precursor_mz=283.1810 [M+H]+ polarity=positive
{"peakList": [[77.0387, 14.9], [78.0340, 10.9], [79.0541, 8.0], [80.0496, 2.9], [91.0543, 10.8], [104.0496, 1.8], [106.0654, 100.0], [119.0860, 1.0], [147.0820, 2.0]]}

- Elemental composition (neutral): C18H22N2O
- What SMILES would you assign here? CCCc1ccc(C(=O)N(C)CCc2ccncc2)cc1
- Instrument: Bruker timsTOF Pro 2
- Energy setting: 60 eV
- CCS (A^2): 176.7
